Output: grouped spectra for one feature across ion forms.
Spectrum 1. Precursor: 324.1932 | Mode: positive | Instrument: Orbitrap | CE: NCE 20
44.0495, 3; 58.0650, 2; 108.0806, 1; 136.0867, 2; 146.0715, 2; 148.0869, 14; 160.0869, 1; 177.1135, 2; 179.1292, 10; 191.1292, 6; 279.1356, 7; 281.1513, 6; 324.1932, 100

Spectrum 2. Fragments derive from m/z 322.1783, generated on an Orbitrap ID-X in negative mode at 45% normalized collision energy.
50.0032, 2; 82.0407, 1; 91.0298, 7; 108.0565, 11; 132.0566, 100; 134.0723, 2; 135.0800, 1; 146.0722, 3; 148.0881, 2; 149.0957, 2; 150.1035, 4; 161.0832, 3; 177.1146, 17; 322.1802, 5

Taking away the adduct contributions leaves 323.1859 from 324.1932 as [M+H]+; 323.1856 from 322.1783 as [M-H]-.
Formula	C17H21N7
Fragments	from the [M+H]+ precursor, 281.1513 C15H17N6+; 279.1356 C15H15N6+; 191.1292 C10H15N4+; 179.1292 C9H15N4+; 148.0869 C8H10N3+
Smiles	C1N(c2ccc(C#N)c(C)n2)CC12CN(C)CC2c1n[nH]c(C)n1
